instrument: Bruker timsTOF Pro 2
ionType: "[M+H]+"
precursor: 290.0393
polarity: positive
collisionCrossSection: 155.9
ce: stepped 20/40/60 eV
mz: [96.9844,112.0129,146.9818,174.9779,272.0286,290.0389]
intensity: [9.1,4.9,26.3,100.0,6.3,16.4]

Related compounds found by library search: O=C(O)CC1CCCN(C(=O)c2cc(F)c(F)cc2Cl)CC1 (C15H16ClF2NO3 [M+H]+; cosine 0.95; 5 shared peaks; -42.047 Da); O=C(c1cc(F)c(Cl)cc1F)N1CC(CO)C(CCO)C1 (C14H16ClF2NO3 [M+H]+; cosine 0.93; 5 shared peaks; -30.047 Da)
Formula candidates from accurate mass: C12H10ClF2NO3 (+1.0 ppm), C7H11Cl2F2N5O (+4.0 ppm), C14H9FNO3P (+5.6 ppm), C13H5F2N3O3 (+7.4 ppm); 44 CHNOPSFCl formulas within 10 ppm
Empirical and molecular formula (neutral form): C12H10ClF2NO3
Functional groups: carboxylic acid; amide; benzene ring; pyrrolidine; aryl fluoride; aryl chloride
Proposed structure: O=C(O)C1CCN(C(=O)c2cc(F)c(F)cc2Cl)C1
